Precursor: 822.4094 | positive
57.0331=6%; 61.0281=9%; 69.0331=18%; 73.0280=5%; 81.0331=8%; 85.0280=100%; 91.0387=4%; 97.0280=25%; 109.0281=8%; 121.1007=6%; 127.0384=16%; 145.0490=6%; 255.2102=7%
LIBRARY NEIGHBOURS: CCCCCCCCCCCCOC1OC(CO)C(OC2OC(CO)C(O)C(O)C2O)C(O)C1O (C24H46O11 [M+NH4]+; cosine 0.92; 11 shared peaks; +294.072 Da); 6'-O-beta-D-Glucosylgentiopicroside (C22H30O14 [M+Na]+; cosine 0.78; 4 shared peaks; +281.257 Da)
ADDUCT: [M+NH4]+
FORMULA: C38H60O18
CLASS: Prenol lipids
GROUPS: carboxylic acid; alcohol; glycoside
NAME: Rebaudioside B
SMILES: C1CC23CC(=C)C(OC4OC(CO)C(O)C(OC5OC(CO)C(O)C(O)C5O)C4OC4OC(CO)C(O)C(O)C4O)(CCC2C2(C)CCCC(C)(C(=O)O)C12)C3
MAIN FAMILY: Asteraceae
INSTRUMENT: Orbitrap ID-X
COLLISION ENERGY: NCE 60%
